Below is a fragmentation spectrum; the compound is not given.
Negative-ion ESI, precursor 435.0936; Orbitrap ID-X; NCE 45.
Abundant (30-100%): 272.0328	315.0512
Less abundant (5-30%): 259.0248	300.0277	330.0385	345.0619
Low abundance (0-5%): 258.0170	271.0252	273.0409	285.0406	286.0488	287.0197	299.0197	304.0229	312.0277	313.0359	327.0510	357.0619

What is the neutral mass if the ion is [M-H]-? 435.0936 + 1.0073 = 436.1009 Da.
Exam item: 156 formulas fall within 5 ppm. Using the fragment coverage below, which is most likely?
C16H31Cl2O5PS +0.4 ppm, 100%
C20H20O11 +0.7 ppm, 100%
C13H20N6O9S -0.9 ppm, 96%
C12H21F5O11 +1.1 ppm, 100%
C21H24O6S2 -1.3 ppm, 92%
Candidate C20H20O11 preferred (+0.7 ppm, RDBE 11); candidates such as C12H21F5O11 achieve the same coverage only with more heteroatom kinds.
Interpreting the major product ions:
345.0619 C17H13O8-, loss of C3H6O3
330.0385 C16H10O8-, loss of C4H9O3
315.0512 C16H11O7-, loss of C4H8O4
300.0277 C15H8O7-, loss of C5H11O4
272.0328 C14H8O6-, loss of C6H11O5
271.0252 C14H7O6-, loss of C6H12O5
259.0248 C13H7O6-, loss of C7H12O5
Fragment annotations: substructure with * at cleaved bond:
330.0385 *OC(c1c(O)cc2oc3cc(O)c(OC)cc3c(=O)c2c1O)C(*)O
315.0512 *C(O)C(*)c1c(O)cc2oc3cc(O)c(OC)cc3c(=O)c2c1O
300.0277 *OC(*)c1c(O)cc2oc3cc(O)c(OC)cc3c(=O)c2c1O
272.0328 *c1c(O)cc2oc3cc(O)c(OC)cc3c(=O)c2c1O
We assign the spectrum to 7-O-Methylmangiferin, formula C20H20O11, SMILES COc1cc2c(=O)c3c(O)c(C4OC(CO)C(O)C(O)C4O)c(O)cc3oc2cc1O.
Which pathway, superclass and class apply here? Shikimates and Phenylpropanoids > Xanthones
Dominant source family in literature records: Polygalaceae
